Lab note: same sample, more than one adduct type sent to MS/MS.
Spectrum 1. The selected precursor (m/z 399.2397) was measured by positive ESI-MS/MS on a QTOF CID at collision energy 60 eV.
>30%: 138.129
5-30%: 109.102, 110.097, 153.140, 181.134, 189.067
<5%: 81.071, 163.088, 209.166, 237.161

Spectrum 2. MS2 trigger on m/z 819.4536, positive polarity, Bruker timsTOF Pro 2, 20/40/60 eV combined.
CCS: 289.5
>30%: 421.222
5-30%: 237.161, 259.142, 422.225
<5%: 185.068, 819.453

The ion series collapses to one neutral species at 398.2324 from 399.2397 as [M+H]+, 398.2322 from 819.4536 as [2M+Na]+.
1. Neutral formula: C22H30N4O3
2. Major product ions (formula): from the [2M+Na]+ precursor, 421.222 C22H30N4NaO3+; 185.068 C9H10N2NaO+
3. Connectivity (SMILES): CCOc1ccc(-c2noc(CCC(=O)N3CCC4(CCNCC4)CC3)n2)cc1
